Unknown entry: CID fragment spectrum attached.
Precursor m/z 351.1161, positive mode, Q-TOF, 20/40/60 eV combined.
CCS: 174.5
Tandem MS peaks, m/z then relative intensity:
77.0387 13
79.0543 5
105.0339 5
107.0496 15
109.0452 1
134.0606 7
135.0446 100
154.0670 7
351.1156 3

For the [M+H]+ case the neutral comes to 351.1161 - 1.0073 = 350.1088 Da.
Formula: C17H16F2N2O4, +2.9 ppm, RDBE 10 (one of 105 candidates at 10 ppm).
Which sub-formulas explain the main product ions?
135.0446 C8H7O2+, loss of C9H10F2N2O2; methylenedioxybenzyl or methoxybenzoyl
134.0606 C8H8NO+, loss of C9H9F2NO3
107.0496 C7H7O+, loss of C10H10F2N2O3; hydroxybenzyl
105.0339 C7H5O+, loss of C10H12F2N2O3
77.0387 C6H5+, loss of C11H12F2N2O4; phenyl
For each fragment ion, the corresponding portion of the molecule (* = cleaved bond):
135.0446 *Cc1ccc2c(c1)OCO2
134.0606 *C(=O)NCc1ccccc1*
107.0496 *Cc1ccccc1O*
105.0339 *Cc1ccccc1O*
Final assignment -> 3-[(1,3-dioxaindan-5-yl)methyl]-1-{[2-(difluoromethoxy)phenyl]methyl}urea, C17H16F2N2O4, O=C(NCc1ccc2c(c1)OCO2)NCc1ccccc1OC(F)F
